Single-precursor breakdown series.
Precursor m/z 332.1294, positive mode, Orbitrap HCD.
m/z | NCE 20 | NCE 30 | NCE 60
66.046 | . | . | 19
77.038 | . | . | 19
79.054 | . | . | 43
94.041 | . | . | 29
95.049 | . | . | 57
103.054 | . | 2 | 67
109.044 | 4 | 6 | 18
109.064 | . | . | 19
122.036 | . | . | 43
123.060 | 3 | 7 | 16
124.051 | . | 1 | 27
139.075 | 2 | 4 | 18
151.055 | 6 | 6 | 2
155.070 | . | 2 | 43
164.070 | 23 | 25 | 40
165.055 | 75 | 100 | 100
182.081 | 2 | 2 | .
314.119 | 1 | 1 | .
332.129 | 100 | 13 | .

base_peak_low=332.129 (C18H19FNO4+); base_peak_high=165.055 (C9H9O3+)
{"adduct": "[M+H]+", "fragments": "165.055 C9H9O3+; 164.070 C9H10NO2+; 139.075 C8H11O2+; 124.051 C7H8O2+; 123.060 C8H8F+; 122.036 C7H6O2+; 109.064 C7H9O+; 109.044 C7H6F+", "formula": "C18H18FNO4", "smiles": "COc1ccc(C(=O)NC2(c3ccccc3F)COC2)cc1OC"}
